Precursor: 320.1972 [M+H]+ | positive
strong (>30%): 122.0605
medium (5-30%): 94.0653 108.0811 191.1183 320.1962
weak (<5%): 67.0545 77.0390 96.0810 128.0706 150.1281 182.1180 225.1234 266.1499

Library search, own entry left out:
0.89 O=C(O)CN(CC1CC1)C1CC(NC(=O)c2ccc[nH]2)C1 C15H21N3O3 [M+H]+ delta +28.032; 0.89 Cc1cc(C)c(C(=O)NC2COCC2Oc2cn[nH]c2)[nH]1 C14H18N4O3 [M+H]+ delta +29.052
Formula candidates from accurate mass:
C17H25N3O3 (+1.0 ppm), C12H26ClN7O (+3.7 ppm), C12H25F4N3O2 (+5.1 ppm), C15H24F3N3O (+8.7 ppm); 16 CHNOPSFCl formulas within 10 ppm
Identify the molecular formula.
C17H25N3O3
Main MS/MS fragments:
191.1183 C11H15N2O+; 150.1281 C10H16N+; 122.0605 C7H8NO+; 108.0811 C7H10N+; 94.0653 C6H8N+
Tentative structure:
Cc1ccc(C(=O)NC2CC(N(CC(=O)O)CC3CC3)C2)n1C
Which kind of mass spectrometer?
Bruker timsTOF Pro 2
Collision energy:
20/40/60 eV combined
Collision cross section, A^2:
185.1
